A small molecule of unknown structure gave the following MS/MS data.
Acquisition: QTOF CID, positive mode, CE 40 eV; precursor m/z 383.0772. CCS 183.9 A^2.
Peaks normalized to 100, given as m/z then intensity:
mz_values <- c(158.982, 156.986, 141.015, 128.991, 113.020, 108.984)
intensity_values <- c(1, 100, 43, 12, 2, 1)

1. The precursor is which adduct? [M+H]+
2. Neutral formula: C18H14ClF3N2O2
3. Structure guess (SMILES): O=C(c1cccc(F)c1Cl)N1CCN(C(=O)c2c(F)cccc2F)CC1
4. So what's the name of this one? 1-(2-chloro-3-fluorobenzoyl)-4-(2,6-difluorobenzoyl)piperazine
